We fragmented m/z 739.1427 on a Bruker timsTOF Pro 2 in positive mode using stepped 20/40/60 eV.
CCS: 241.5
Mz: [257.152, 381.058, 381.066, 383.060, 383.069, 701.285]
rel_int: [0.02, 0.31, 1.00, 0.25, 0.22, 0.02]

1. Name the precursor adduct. [2M+Na]+
2. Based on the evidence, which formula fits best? C15H19ClN2O4S
